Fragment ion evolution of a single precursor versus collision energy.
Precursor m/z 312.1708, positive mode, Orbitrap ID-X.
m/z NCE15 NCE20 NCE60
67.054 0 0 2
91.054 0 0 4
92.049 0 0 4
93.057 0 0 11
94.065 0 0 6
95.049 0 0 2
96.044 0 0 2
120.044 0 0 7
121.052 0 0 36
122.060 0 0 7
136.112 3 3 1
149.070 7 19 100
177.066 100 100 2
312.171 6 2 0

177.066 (C9H9N2O2+) dominates at low energy and 149.070 (C8H9N2O+) at high energy.
Question: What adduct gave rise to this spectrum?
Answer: [M+H]+
Question: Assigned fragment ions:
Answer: 177.066 C9H9N2O2+; 149.070 C8H9N2O+; 121.052 C7H7NO+
Question: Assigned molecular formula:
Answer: C18H21N3O2
Question: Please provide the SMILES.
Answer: O=C(Cn1nc(C2CC2)ccc1=O)NCCCc1ccccc1
